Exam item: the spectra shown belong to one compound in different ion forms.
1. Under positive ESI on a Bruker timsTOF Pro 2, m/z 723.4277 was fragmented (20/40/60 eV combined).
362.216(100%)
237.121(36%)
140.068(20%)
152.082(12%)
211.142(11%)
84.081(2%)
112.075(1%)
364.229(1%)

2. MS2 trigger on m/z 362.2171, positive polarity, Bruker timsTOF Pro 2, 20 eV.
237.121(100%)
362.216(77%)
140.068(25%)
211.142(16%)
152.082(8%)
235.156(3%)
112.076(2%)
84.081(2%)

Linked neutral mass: 361.2102 from 723.4277 as [2M+H]+; 361.2098 from 362.2171 as [M+H]+
FORMULA: C16H26F3N5O
FRAGMENTS: from the [M+H]+ precursor, 237.121 C10H16F3N2O+, 211.142 C9H18F3N2+, 152.082 C7H10N3O+, 140.068 C5H9F3N+
SMILES: CCCn1cc(NC(=O)N2CCC(CN(CC)CC(F)(F)F)C2)cn1
